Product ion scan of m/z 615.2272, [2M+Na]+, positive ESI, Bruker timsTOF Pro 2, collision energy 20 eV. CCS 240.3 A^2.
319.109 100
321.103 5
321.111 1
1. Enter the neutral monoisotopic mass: 296.1195
2. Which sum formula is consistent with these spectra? C14H20N2O3S
3. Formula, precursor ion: C28H40N4NaO6S2+
